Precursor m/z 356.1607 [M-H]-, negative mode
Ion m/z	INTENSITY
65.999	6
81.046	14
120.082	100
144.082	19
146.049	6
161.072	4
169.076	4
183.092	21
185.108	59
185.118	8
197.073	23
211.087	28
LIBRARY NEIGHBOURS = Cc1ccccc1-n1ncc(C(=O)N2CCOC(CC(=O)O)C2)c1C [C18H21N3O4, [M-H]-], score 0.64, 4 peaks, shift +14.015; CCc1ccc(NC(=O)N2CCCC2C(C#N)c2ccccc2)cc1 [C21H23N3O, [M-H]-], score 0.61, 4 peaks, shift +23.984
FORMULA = C19H23N3O4
FRAGMENTS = 211.087 C13H11N2O-; 197.073 C12H9N2O-; 185.108 C12H13N2-; 183.092 C12H11N2-; 169.076 C11H9N2-; 146.049 C8H6N2O-; 81.046 C4H5N2-; 65.999 C3NO-
SMILES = Cc1ccc(C)c(-n2ncc(C(=O)N3CCOC(CC(=O)O)C3)c2C)c1
INSTRUMENT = Bruker timsTOF Pro 2
COLLISION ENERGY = 60 eV
CCS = 185.7
